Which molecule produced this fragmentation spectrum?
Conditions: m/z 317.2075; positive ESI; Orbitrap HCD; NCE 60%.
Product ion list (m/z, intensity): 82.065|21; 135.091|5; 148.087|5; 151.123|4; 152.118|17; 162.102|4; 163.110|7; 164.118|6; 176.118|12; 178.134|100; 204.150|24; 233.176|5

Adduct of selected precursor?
[M+H]+
Formula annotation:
C16H24N6O
Resolved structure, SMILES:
CCc1c(C)nc(C)nc1N1CCN(Cc2nnc(C)o2)CC1
